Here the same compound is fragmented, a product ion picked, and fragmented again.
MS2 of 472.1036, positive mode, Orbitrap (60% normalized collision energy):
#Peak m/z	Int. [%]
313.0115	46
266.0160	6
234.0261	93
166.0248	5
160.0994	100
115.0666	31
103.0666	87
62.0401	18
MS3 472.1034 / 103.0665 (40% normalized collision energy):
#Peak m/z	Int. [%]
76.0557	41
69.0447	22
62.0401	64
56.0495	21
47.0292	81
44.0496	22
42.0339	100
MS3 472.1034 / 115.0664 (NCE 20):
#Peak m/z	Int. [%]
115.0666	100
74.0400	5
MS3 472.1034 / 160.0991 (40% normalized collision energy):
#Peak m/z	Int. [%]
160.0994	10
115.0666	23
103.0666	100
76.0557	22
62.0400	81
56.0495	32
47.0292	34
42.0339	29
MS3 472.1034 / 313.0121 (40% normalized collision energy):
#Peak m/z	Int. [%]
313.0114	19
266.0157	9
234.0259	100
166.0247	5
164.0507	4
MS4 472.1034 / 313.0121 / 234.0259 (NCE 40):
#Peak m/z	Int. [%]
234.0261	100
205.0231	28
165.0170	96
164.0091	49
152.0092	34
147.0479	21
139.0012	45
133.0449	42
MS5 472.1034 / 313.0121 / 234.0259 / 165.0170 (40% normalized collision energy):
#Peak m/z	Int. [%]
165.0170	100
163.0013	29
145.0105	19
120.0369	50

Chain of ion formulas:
C17H20F2N7O3S2+, minus C12H9FN2O3S2 gives C5H11FN5+
How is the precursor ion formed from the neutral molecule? [M+H]+. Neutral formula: C17H19F2N7O3S2. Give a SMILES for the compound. Cc1nc(NC(=O)NCCc2nnn(CCF)n2)sc1-c1ccc(S(C)(=O)=O)c(F)c1. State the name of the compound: NVP-QAV-572.
